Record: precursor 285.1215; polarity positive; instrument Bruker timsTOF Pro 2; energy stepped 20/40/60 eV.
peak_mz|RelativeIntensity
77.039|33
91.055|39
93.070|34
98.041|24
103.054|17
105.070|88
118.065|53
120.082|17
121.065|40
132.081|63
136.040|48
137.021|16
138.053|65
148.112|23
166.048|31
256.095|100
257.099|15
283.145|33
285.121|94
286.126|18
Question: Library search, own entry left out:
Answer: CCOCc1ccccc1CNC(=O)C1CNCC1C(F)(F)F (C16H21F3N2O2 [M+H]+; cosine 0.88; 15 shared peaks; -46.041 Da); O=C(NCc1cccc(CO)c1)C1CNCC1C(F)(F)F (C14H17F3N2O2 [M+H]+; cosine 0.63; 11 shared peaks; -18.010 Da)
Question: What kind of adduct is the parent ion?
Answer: [M+H-CH3OH]+
Question: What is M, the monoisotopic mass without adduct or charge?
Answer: 316.1399
Question: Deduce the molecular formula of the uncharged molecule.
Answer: C15H19F3N2O2
Question: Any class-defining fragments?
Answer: 91.055 = benzyl/tropylium, 77.039 = phenyl
Question: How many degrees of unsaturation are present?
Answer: 6
Question: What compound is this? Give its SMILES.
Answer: COCc1ccccc1CNC(=O)C1CNCC1C(F)(F)F
